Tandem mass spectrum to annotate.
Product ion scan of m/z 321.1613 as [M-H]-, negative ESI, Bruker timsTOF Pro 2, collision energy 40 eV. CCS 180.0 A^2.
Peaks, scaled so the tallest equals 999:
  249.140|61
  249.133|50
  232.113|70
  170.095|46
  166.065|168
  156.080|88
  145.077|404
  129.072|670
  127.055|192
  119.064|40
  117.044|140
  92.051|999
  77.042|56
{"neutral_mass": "322.1681", "precursor_ion": "C20H21N2O2-", "fragments": "145.077 C9H9N2-, 129.072 C10H9-, 92.051 C6H6N-", "formula": "C20H22N2O2", "rdbe": "11", "groups": "carboxylic acid; tertiary amine; benzene ring; pyridine; pyrrolidine", "smiles": "O=C(O)c1cccnc1CN1CC(c2ccccc2)C2(CCC2)C1"}
